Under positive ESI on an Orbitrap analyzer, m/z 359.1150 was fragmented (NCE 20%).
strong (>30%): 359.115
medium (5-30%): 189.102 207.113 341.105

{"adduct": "[M+H]+", "candidate_formulas": "C17H15FN4O4 (0.0 ppm), C17H21ClF2N2S (-1.3 ppm), C19H19ClN2O3 (-1.9 ppm); 56 CHNOPSFCl formulas within 5 ppm", "formula": "C19H19ClN2O3", "rdbe": "11", "smiles": "COc1ccc(NC(=O)Cc2ccc(Cl)cc2)cc1N1CCCC1=O"}
